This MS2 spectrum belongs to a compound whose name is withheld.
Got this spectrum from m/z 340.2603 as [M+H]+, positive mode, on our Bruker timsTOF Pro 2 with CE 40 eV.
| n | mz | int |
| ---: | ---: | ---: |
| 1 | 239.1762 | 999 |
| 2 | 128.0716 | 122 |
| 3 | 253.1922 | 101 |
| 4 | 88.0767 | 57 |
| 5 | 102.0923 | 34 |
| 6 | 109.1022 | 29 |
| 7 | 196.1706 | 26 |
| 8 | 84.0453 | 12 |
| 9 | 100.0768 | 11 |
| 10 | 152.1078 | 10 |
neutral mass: 339.2522
neutral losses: C4H9NO (morpholine) to 253.1922
formula: C18H33N3O3
smiles: O=C(NCC1(CN2CCOCC2)CCCCC1)N1CCCOCC1
name: N-({1-[(morpholin-4-yl)methyl]cyclohexyl}methyl)-1,4-oxazepane-4-carboxamide
